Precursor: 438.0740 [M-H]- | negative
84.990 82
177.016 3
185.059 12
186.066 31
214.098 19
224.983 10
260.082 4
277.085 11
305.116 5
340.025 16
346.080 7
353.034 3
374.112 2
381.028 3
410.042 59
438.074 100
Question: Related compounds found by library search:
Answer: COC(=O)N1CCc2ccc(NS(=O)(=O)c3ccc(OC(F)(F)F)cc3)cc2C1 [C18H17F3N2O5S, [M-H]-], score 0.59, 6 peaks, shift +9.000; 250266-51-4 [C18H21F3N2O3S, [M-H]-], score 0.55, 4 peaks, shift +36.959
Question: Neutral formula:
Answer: C19H16F3N3O4S
Question: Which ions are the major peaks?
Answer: 410.042 C17H11F3N3O4S-, 214.098 C12H12N3O-, 84.990 CF3O-
Question: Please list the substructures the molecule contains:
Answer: aniline nitrogen; sulfonamide; benzene ring; trifluoromethyl
Question: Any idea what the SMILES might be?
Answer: CCOc1ccc(-c2cccc(NS(=O)(=O)c3ccc(OC(F)(F)F)cc3)c2)nn1
Question: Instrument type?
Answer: Orbitrap ID-X
Question: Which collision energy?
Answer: NCE 20/45/60 merged
